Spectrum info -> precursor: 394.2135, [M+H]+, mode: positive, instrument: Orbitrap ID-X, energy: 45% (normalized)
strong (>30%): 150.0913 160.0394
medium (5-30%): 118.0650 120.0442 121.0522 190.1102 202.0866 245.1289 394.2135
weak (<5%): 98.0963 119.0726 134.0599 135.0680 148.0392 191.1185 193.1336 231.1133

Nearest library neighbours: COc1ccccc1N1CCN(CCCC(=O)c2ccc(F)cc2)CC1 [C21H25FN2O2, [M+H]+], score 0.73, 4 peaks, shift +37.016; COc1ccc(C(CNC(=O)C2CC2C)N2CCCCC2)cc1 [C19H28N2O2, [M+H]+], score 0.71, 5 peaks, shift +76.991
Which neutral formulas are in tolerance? C23H27N3O3 (+2.5 ppm), C21H29F2N3S (+3.0 ppm), C13H25F2N9O3 (+3.5 ppm); 33 CHNOPSFCl formulas within 5 ppm
What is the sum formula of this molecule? C23H27N3O3
Q: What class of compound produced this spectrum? Diazinanes / Piperazines
SMILES: COc1ccccc1N1CCN(CCCCN2C(=O)c3ccccc3C2=O)CC1
